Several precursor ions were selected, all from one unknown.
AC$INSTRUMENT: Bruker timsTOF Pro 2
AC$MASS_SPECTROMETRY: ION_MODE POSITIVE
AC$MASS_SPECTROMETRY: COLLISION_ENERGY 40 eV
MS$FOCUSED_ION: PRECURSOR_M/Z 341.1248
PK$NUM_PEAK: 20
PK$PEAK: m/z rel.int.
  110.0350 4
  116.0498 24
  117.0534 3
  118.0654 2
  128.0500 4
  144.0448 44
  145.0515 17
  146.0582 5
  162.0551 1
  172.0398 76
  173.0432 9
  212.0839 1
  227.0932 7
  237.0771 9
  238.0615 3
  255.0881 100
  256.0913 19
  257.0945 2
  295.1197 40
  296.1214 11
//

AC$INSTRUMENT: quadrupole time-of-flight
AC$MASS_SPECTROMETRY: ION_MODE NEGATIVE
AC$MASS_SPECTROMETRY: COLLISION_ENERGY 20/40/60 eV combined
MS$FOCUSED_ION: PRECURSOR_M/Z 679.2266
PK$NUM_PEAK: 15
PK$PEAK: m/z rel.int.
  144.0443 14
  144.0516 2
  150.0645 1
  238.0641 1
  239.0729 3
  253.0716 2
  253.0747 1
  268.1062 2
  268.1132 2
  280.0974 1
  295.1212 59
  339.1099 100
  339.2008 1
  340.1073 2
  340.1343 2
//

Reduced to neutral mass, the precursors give 340.1175 from 341.1248 as [M+H]+; 340.1169 from 679.2266 as [2M-H]-.
FORMULA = C17H16N4O4
FRAGMENTS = from the [2M-H]- precursor, 339.1099 C17H15N4O4-, 295.1212 C16H15N4O2-, 144.0443 C9H6NO-
SMILES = CC(C)(C(=O)O)n1cc(NC(=O)c2cc(O)nc3ccccc23)cn1
